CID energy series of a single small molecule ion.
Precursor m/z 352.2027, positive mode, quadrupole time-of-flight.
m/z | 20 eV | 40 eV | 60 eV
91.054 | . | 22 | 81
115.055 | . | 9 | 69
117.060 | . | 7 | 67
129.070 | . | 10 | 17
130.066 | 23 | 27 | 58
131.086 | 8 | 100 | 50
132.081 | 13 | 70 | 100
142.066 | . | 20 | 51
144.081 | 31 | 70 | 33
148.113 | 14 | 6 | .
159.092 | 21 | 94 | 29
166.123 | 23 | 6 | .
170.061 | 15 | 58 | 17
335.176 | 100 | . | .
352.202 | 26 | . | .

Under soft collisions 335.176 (C21H23N2O2+) leads; under hard collisions 132.081 (C9H10N+) leads.
Adduct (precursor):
[M+H]+
Main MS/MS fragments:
335.176 C21H23N2O2+, 170.061 C11H8NO+, 166.123 C10H16NO+, 159.092 C10H11N2+, 148.113 C10H14N+, 144.081 C10H10N+, 142.066 C10H8N+, 132.081 C9H10N+
Which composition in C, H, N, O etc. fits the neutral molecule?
C21H25N3O2
Compound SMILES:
NC(Cc1c[nH]c2ccccc12)C(=O)NCC(CCO)c1ccccc1
Name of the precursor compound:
(2R)-2-amino-N-(4-hydroxy-2-phenylbutyl)-3-(1H-indol-3-yl)propanamide
